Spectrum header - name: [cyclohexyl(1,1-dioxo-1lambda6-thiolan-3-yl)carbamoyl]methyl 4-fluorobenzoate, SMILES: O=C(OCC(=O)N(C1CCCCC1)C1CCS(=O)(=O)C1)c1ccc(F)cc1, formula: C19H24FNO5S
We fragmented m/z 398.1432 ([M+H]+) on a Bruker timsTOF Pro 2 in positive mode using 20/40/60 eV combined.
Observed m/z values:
398.144 / 2 <C19H25FNO5S+>
316.065 / 7 <C13H15FNO5S+>
181.030 / 9 <C9H6FO3+>
123.025 / 100 <C7H4FO+>
95.030 / 21 <C6H4F+>
75.023 / 2 <C6H3+>
